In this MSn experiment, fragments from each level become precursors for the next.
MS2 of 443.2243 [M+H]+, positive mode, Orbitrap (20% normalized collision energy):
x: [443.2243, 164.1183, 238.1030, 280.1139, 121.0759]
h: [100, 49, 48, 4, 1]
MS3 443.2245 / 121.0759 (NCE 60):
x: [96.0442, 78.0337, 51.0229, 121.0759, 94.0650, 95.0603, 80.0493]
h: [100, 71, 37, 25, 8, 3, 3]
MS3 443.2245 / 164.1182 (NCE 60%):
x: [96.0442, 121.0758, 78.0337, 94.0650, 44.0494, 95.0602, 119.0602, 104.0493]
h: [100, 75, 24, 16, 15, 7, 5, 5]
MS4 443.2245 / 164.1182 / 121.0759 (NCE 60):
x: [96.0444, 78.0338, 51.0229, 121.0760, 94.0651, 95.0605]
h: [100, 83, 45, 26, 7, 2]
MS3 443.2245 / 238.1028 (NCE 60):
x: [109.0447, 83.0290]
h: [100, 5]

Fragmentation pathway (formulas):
C27H28FN4O+, minus C20H19FN2O gives C7H9N2+
C27H28FN4O+, minus C18H14FNO gives C9H14N3+, minus C2H5N gives C7H9N2+
C27H28FN4O+, minus C11H15N3O gives C16H13FN+
{"formula": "C27H27FN4O", "name": "3-{1-[(2-FLUOROPHENYL)METHYL]-1H-INDOL-3-YL}-1-[4-(PYRIDIN-2-YL)PIPERAZIN-1-YL]PROPAN-1-ONE", "smiles": "O=C(CCc1cn(Cc2ccccc2F)c2ccccc12)N1CCN(c2ccccn2)CC1"}
